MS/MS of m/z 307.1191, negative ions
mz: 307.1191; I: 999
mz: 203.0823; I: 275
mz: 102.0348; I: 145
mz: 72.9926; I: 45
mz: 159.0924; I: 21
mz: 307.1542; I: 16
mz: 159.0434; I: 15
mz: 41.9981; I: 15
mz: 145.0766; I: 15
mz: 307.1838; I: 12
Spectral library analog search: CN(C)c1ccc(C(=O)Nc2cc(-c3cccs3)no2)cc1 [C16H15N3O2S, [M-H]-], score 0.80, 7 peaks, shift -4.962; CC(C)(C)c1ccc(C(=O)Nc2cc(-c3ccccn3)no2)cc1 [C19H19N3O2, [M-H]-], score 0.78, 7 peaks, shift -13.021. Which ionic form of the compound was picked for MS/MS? [M-H]-. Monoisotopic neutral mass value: 308.1273. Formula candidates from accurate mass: C17H24OS2 (-1.6 ppm), C17H16N4O2 (-3.1 ppm), C9H18ClFN8O (-4.0 ppm); 19 CHNOPSFCl formulas within 5 ppm. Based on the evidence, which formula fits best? C17H16N4O2. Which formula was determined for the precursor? C17H15N4O2-. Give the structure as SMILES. n1oc(NC(=O)c2cccc(N(C)C)c2)cc1-c1cccnc1. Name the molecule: 3-(DIMETHYLAMINO)-N-[3-(PYRIDIN-3-YL)-1,2-OXAZOL-5-YL]BENZAMIDE. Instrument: Orbitrap ID-X, MSn scans merged into one pseudo-MS2. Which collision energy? NCE 20/40/45/60 merged.
